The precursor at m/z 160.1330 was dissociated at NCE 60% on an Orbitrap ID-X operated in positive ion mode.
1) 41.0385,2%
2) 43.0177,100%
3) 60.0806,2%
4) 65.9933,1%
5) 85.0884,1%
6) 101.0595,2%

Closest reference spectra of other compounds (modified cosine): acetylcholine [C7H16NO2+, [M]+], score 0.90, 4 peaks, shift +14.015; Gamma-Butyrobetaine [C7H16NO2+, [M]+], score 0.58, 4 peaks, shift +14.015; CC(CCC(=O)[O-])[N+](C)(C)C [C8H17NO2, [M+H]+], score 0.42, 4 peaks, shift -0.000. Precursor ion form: [M]+. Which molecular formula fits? C8H18NO2+. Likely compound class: Organic nitrogen compounds > Organonitrogen compounds > Quaternary ammonium salts. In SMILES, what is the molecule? CC(=O)OC(C)C[N+](C)(C)C. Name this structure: CAS-62-51-1.
